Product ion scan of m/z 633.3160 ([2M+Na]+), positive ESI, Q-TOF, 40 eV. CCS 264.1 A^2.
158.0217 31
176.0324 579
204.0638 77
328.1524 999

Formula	C17H23NO4
Groups	ester; pyridine
Smiles	CCOC1CC(OC(=O)c2ccc(C)[nH]c2=O)C12CCCC2
